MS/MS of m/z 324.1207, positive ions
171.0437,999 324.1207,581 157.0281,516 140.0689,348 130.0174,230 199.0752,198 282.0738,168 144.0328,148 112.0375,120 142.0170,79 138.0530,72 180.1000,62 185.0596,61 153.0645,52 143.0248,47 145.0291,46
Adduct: [M+H]+
Neutral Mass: 323.1125
Formula: C12H17ClF3N5
Smiles: C1CN(CC(F)(F)F)CC(C)CN1c1ncnc(N)c1Cl
Instrument: Bruker timsTOF Pro 2
Collision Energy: 40 eV
Ccs: 162.6
